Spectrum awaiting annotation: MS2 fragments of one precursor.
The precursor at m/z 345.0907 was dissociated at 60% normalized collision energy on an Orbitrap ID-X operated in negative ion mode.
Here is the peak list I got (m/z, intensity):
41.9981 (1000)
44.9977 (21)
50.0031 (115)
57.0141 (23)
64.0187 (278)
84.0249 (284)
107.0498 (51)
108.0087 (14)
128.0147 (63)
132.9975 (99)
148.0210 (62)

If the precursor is [M+HCOO]-, then M = 345.0907 - 44.9982 = 300.0925 Da.
5 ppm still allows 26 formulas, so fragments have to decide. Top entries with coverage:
C13H14F2N2O4 +1.1 ppm, 100%
C9H19ClFN4O2P +2.3 ppm, 99%
C14H10F2N6 -3.3 ppm, 100%
C8H15ClF2N6O2 +4.0 ppm, 99%
No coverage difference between C13H14F2N2O4 and C14H10F2N6 was observed; formula = C13H14F2N2O4 (+1.1 ppm, RDBE 7).
Proposed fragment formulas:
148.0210 C5H4F2NO2-, loss of C9H11NO4
132.9975 C4HF2NO2-, loss of C10H14NO4
128.0147 C8H2NO-, loss of C6H13F2NO5
107.0498 C7H7O-, loss of C7H8F2N2O5
84.0249 C4H3FN-, loss of C10H12FNO6
64.0187 C4H2N-, loss of C10H13F2NO6
50.0031 C3N-, loss of C11H15F2NO6
41.9981 CNO-, loss of C13H15F2NO5; cyanate
The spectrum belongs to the C13H14F2N2O4 compound NC(=O)C(F)(F)C1(O)CN(C(=O)OCc2ccccc2)C1.
